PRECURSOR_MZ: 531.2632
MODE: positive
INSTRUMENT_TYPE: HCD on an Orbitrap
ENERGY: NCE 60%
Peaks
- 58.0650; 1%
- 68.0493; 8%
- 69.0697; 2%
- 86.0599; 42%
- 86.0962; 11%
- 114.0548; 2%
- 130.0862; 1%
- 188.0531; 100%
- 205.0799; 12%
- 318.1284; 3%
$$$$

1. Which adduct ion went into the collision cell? [M+H]+
2. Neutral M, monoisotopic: 530.2563
3. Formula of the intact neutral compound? C27H38N4O5S
4. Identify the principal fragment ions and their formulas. 205.0799 C11H13N2S+; 188.0531 C11H10NS+; 86.0962 C5H12N+; 86.0599 C4H8NO+; 68.0493 C4H6N+
5. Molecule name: (S,R,S)-AHPC-Boc
6. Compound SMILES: Cc1ncsc1-c1ccc(CNC(=O)C2CC(O)CN2C(=O)C(NC(=O)OC(C)(C)C)C(C)(C)C)cc1
